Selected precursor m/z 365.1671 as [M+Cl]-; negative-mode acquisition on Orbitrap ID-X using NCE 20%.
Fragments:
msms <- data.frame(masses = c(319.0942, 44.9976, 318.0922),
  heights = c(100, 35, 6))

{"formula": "C16H30N2O3S", "smiles": "CCCS(=O)(=O)N1CCC(C(=O)NC2CCCCC2C)CC1", "name": "N-(2-methylcyclohexyl)-1-(propylsulfonyl)piperidine-4-carboxamide"}
